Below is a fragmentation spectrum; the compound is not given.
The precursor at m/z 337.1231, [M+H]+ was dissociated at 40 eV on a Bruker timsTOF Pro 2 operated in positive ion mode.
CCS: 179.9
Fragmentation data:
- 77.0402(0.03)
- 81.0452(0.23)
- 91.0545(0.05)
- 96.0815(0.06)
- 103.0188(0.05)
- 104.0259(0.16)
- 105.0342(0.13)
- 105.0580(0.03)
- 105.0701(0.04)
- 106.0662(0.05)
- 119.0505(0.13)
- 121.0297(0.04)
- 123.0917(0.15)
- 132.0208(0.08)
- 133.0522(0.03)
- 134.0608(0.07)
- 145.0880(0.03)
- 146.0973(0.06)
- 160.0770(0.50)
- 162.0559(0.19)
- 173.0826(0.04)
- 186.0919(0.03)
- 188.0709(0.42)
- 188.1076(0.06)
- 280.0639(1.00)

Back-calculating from [M+H]+, 337.1231 - 1.0073 yields a neutral mass of 336.1158 Da.
There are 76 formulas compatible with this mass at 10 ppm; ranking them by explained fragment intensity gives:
C16H20N2O4S +4.3 ppm, 74%
C15H18FN4O2P +2.0 ppm, 69%
C14H14F2N6O2 +3.6 ppm, 67%
C19H17ClN4 +4.9 ppm, 66%
Given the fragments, C16H20N2O4S is the most plausible formula (+4.3 ppm; RDBE 8).
Key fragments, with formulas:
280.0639 C13H14NO4S+, loss of C3H7N
188.0709 C11H10NO2+, loss of C5H11NO2S
162.0559 C9H8NO2+, loss of C7H13NO2S
160.0770 C10H10NO+, loss of C6H11NO3S
134.0608 C8H8NO+, loss of C8H13NO3S
132.0208 C8H4O2+, loss of C8H17N2O2S
119.0505 C8H7O+, loss of C8H14N2O3S
105.0342 C7H5O+, loss of C9H16N2O3S; benzoyl
104.0259 C7H4O+, loss of C9H17N2O3S
The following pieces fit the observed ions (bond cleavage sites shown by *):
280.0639 *C(=O)c1ccc(C(=O)N(C)C2CCS(=O)(=O)C2)cc1
188.0709 *C(=O)c1ccc(C(=O)NC2CC2)cc1
162.0559 *C(=O)c1ccc(C(=O)N(*)C)cc1
160.0770 *c1ccc(C(=O)NC2CC2)cc1
All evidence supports C16H20N2O4S with the connectivity c1cc(C(=O)N(C)C2CCS(=O)(=O)C2)ccc1C(=O)NC1CC1.
